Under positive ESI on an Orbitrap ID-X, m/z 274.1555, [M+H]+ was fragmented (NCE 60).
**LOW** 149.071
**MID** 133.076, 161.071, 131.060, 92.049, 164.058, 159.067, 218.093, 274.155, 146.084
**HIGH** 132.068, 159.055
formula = C15H19N3O2
smiles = CCC1COCCN1C(=O)c1ccc2c(c1)ncn2C
